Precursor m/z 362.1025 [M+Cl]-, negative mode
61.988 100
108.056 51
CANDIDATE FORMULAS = C16H17N5O3 (-0.1 ppm), C14H19F2N5S (+0.5 ppm), C13H26FNO3S2 (-2.2 ppm), C10H23Cl2N7O (-3.1 ppm), C15H21NO7 (+4.0 ppm); 20 CHNOPSFCl formulas within 5 ppm
FORMULA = C16H17N5O3
FRAGMENTS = 108.056 C5H6N3-
GROUPS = urea; benzene ring
SMILES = O=C(Nc1ccc2c(c1)OCO2)N1CC(n2cc(C3CC3)nn2)C1
INSTRUMENT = Orbitrap ID-X
COLLISION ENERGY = NCE 60%
